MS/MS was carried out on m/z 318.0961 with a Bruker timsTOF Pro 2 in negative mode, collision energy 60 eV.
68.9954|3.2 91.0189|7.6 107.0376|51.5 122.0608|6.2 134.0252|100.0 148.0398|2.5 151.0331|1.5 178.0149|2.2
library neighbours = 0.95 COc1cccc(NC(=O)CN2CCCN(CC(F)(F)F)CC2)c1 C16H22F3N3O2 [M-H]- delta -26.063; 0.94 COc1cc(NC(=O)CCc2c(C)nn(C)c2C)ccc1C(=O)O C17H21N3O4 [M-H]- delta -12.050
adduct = [M-H]-
candidate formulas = C9H22NO9P (+0.5 ppm), C14H16F3NO4 (+0.7 ppm), C9H17ClF3N5O2 (+3.4 ppm), C10H23FNO5PS (+4.8 ppm), C17H21NOS2 (-9.7 ppm); 57 CHNOPSFCl formulas within 10 ppm
formula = C14H16F3NO4
fragments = 134.0252 C7H4NO2-, 107.0376 C6H5NO-, 91.0189 C6H3O-
groups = carboxylic acid, amide, methoxy, benzene ring, trifluoromethyl
smiles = COc1cc(NC(=O)CC(C)(C)C(F)(F)F)ccc1C(=O)O
